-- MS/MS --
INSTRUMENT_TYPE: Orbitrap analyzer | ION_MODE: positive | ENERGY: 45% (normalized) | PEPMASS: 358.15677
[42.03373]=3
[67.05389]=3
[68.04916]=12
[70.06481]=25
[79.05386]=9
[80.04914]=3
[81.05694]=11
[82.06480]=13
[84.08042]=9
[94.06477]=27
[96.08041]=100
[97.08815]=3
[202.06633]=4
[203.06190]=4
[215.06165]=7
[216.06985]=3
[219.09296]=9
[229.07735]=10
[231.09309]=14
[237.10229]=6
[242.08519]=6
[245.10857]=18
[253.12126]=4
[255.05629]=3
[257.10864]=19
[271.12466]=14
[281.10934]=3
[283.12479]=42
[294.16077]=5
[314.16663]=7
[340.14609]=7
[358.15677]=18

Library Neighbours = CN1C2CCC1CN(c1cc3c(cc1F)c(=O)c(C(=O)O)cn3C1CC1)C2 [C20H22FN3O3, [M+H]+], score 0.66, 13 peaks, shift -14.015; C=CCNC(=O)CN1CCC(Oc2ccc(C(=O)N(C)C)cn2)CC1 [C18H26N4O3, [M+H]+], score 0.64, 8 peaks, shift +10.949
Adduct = [M+H]+
Candidate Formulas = C19H20FN3O3 (+1.7 ppm), C11H21F6N3O3 (+2.2 ppm), C11H27N5O4S2 (-2.7 ppm); 35 CHNOPSFCl formulas within 5 ppm
Formula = C19H20FN3O3
Fragments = 283.12479 C17H16FN2O+; 257.10864 C15H14FN2O+; 96.08041 C6H10N+; 94.06477 C6H8N+; 70.06481 C4H8N+
Diagnostic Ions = 70.06481 = pyrrolinium (proline/pyrrolidine immonium)
Class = Quinolines and derivatives / Quinoline carboxylic acids
Groups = carboxylic acid, tertiary amine, aniline nitrogen, benzene ring, pyridine, piperazine, pyrrolidine
Smiles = CN1CC2CC1CN2c1cc2c(cc1F)c(=O)c(C(=O)O)cn2C1CC1
Name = Danofloxacin
